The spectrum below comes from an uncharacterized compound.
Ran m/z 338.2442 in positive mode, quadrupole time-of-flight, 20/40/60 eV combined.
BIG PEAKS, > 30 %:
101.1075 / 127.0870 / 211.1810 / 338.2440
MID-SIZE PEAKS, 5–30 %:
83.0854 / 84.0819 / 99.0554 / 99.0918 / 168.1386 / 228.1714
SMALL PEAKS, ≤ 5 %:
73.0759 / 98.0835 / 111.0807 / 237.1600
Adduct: [M+H]+
Neutral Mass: 337.2365
Precursor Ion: C18H32N3O3+
Formula: C18H31N3O3
Rdbe: 5
Smiles: C(NC(=O)N1CCCN(C(=O)CC2CCCC2)CC1)C1CCCO1
